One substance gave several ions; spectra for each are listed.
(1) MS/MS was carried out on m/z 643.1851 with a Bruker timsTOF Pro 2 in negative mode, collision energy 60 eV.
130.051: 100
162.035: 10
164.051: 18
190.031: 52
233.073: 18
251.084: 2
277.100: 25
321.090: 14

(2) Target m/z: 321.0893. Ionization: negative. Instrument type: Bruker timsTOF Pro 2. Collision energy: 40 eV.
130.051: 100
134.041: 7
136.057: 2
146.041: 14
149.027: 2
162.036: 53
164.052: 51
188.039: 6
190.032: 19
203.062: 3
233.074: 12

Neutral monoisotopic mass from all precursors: 322.0962 from 643.1851 as [2M-H]-, 322.0966 from 321.0893 as [M-H]-.
{"formula": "C15H15FN2O5", "fragments": "from the [M-H]- precursor, 190.032 C10H5FNO2-, 164.052 C9H7FNO-, 162.036 C9H5FNO-, 146.041 C9H5FN-, 130.051 C5H8NO3-", "name": "4-(7-fluoro-2-oxo-1,2,3,4-tetrahydroquinoline-4-carbonyl)morpholine-2-carboxylic acid", "smiles": "O=C1CC(C(=O)N2CCOC(C(=O)O)C2)c2ccc(F)cc2N1"}
